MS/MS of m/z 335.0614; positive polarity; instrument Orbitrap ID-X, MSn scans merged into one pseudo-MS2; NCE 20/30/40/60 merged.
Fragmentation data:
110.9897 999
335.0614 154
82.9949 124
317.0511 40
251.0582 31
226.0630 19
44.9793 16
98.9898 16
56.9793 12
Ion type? [M+H]+. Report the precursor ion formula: C16H16ClN2O2S+. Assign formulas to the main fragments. 317.0511 C16H14ClN2OS+; 251.0582 C12H12ClN2O2+; 110.9897 C5H3OS+; 82.9949 C4H3S+. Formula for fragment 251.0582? C12H12ClN2O2+. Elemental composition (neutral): C16H15ClN2O2S. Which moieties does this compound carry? amide, lactam, benzene ring, thiophene, aryl chloride. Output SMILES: O=C(NCC1CC(=O)N(c2ccc(Cl)cc2)C1)c1cccs1.
